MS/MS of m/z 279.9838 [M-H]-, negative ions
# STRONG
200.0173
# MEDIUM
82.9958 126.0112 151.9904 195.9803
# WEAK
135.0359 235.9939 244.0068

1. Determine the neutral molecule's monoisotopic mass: 280.9913
2. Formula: C12H8ClNO3S
3. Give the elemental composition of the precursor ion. C12H7ClNO3S-
4. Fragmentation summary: 200.0173 C11H6NOS-; 126.0112 C6H5ClN-; 82.9958 C4H3S-
5. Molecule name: 4-chloro-3-(thiophene-2-amido)benzoic acid
6. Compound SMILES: O=C(O)c1ccc(Cl)c(NC(=O)c2cccs2)c1
7. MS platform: Orbitrap ID-X
8. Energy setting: NCE 30%
